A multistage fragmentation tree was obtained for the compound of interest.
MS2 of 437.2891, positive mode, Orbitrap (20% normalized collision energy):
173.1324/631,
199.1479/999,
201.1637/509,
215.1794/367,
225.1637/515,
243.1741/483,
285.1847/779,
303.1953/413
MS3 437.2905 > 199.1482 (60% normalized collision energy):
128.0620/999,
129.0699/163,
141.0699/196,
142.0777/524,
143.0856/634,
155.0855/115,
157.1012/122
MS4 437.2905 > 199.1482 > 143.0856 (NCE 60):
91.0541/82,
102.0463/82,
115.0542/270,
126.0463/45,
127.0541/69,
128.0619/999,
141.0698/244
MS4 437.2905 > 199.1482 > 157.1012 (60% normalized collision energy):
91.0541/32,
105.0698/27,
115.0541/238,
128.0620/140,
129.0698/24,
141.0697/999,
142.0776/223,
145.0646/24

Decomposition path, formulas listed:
C25H41O6+ -(C10H22O6)-> C15H19+ -(C4H8)-> C11H11+
C25H41O6+ -(C10H22O6)-> C15H19+ -(C3H6)-> C12H13+
{"adduct": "[M+H]+", "formula": "C25H40O6", "name": "Simvastatin acid", "smiles": "CCC(C)(C)C(=O)OC1CC(C)C=C2C=CC(C)C(CCC(O)CC(O)CC(=O)O)C21"}
